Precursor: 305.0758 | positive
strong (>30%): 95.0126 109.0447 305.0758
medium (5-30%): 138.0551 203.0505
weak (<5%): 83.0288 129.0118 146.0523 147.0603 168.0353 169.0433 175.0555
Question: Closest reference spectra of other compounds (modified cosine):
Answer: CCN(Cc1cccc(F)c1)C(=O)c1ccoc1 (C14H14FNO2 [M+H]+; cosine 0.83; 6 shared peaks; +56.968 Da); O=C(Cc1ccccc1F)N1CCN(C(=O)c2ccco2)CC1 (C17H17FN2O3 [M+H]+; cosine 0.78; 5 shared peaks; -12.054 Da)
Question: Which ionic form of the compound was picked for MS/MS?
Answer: [M+H]+
Question: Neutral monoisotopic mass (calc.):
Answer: 304.0682
Question: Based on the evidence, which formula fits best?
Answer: C15H13FN2O2S
Question: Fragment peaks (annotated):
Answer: 168.0353 C7H8N2OS+, 138.0551 C7H8NO2+, 129.0118 C4H5N2OS+, 109.0447 C7H6F+, 95.0126 C5H3O2+
Question: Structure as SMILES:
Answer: c1ccc(CSC2=NCCN2C(=O)c2ccco2)cc1F
Question: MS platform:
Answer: Orbitrap ID-X
Question: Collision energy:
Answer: stepped or merged NCE 20/30/60
